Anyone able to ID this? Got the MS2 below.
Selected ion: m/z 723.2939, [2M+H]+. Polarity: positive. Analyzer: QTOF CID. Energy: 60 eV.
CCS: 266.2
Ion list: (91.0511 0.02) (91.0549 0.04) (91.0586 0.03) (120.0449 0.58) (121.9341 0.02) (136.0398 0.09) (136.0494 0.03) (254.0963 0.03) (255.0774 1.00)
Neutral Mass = 361.1426
Precursor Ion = C42H39N6O6+
Fragments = 255.0774 C14H11N2O3+, 136.0398 C7H6NO2+, 120.0449 C7H6NO+
Formula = C21H19N3O3
Rdbe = 14
Smiles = Cc1cc(=O)[nH]cc1C(=O)Nc1ccc(C(=O)NCc2ccccc2)cc1
